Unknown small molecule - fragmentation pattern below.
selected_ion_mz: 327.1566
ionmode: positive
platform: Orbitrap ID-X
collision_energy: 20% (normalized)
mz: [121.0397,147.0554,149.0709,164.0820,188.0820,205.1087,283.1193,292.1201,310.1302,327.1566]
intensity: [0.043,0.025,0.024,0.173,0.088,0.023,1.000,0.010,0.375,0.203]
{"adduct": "[M+H]+", "formula": "C16H18N6O2", "smiles": "Cc1ncncc1C(=O)N1CCN(c2ncccc2C(N)=O)CC1"}
